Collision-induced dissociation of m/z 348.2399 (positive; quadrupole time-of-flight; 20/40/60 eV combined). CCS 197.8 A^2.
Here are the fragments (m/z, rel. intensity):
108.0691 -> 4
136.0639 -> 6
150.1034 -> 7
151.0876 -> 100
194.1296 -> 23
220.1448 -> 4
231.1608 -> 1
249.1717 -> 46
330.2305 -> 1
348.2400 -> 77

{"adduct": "[M+H]+", "neutral_mass": "347.2321", "precursor_ion": "C18H30N5O2+", "fragments": "249.1717 C13H21N4O+; 194.1296 C10H16N3O+; 151.0876 C8H11N2O+; 150.1034 C8H12N3+; 108.0691 C6H8N2+", "formula": "C18H29N5O2", "rdbe": "7", "groups": "amide; tertiary amine; piperazine; pyrrolidine; pyrazole", "smiles": "C(C(=O)N1CCCC1)N1CCN(C(=O)c2cc(C(C)C)n(C)n2)CC1"}
